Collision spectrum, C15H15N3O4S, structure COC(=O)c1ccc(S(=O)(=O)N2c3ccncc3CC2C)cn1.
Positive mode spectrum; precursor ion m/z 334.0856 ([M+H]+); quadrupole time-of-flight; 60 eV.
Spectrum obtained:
92.050 8 C6H6N+
93.058 19 C6H7N+
119.061 100 C7H7N2+
133.076 8 C8H9N2+
